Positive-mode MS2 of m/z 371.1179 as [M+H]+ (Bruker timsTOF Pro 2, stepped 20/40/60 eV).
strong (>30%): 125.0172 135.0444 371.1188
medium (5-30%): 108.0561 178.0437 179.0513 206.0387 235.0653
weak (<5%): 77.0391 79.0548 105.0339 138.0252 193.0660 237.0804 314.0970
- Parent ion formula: C18H19N4O3S+
- Fragment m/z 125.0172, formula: C5H5N2S+
- Hallmark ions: 135.0444 = methylenedioxybenzyl or methoxybenzoyl; 77.0391 = phenyl
- Write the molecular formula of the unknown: C18H18N4O3S
- Which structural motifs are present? amide; benzene ring; pyrazole; thiazole
- Tentative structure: Cc1nc(-c2cnn(C)c2)sc1C(=O)N(C)Cc1ccc2c(c1)OCO2
